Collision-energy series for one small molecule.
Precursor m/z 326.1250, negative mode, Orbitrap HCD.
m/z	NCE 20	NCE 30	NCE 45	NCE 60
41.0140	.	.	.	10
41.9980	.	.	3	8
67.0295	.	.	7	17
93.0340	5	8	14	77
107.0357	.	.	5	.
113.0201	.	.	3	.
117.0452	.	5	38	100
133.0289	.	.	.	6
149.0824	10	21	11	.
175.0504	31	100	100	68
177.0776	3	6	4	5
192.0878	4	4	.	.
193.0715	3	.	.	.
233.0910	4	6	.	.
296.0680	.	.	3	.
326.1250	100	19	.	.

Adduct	[M-H]-
Fragments	149.0824 C7H9N4-, 93.0340 C6H5O-, 67.0295 C3H3N2-
Formula	C16H17N5O3
Smiles	CC(C)n1nccc1-c1nnc(NC(=O)COc2ccccc2)o1
